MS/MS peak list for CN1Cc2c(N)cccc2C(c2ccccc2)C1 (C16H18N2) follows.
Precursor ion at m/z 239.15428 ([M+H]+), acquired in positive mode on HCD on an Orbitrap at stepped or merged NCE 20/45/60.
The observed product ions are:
s (30-100%): 239.15376, 44.04937 | m (5-30%): 91.05397, 118.06489, 196.11187, 181.08849, 180.08057, 208.11195
